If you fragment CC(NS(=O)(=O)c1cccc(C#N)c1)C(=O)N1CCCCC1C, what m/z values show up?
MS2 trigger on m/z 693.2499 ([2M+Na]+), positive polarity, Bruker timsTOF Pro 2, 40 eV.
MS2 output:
358.120 (100, C16H21N3NaO3S+), 208.132 (14)
Collision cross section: 260.8
